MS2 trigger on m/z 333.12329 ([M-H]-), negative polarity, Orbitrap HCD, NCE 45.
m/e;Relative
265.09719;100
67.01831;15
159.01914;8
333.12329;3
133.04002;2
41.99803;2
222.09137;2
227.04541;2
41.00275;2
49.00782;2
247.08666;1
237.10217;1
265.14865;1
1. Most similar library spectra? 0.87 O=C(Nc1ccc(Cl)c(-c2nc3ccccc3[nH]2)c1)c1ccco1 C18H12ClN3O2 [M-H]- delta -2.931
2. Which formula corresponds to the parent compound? C20H18N2O3
3. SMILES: CCc1ccc(C(=O)Nc2cccc(NC(=O)c3ccco3)c2)cc1
